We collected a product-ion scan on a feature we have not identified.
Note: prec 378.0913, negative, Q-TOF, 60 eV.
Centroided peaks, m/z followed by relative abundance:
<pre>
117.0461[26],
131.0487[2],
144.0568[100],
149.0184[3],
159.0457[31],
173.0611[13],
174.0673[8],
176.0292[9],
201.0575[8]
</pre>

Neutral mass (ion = [M-H]-): 378.0913 + 1.0073 = 379.0986 Da.
139 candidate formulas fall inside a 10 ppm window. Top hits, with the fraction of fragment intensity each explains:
C12H21N5O5S2 +0.4 ppm, 100%
C12H13N9O6 -0.8 ppm, 100%
C20H17N3O3S -1.3 ppm, 100%
C14H16F3N3O6 -1.4 ppm, 100%
C17H15F2N3O5 +1.6 ppm, 100%
Equal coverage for C20H17N3O3S and C12H13N9O6 in the MS/MS; the formula we report is C20H17N3O3S (-1.3 ppm, RDBE 14).
Product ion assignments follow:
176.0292 C8H6N3S-, loss of C12H10O3
173.0611 C11H9O2-, loss of C9H7N3OS
159.0457 C10H7O2-, loss of C10H9N3OS
144.0568 C8H6N3-, loss of C12H10O3S
Conclusion: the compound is CCc1cc2c(CSc3nncn3-c3ccccc3)cc(=O)oc2cc1O, formula C20H17N3O3S.
